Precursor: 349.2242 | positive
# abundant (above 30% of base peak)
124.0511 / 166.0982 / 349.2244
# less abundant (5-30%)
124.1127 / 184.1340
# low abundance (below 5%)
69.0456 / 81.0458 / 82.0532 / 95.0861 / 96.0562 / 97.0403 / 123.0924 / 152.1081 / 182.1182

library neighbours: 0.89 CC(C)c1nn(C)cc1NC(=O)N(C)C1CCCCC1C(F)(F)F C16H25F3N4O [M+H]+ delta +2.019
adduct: [M+H]+
formula: C18H28N4O3
fragments: 184.1340 C10H18NO2+, 182.1182 C10H16NO2+, 166.0982 C8H12N3O+, 124.1127 C8H14N+, 124.0511 C5H6N3O+, 95.0861 C7H11+
smiles: COC(=O)C12CCCCC1CN(C(=O)Nc1cn(C)nc1C(C)C)C2
name: methyl (3aS,7aS)-2-{[1-methyl-3-(propan-2-yl)-1H-pyrazol-4-yl]carbamoyl}-octahydro-1H-isoindole-3a-carboxylate
instrument: Bruker timsTOF Pro 2
collision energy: 20/40/60 eV combined
ccs: 194.2
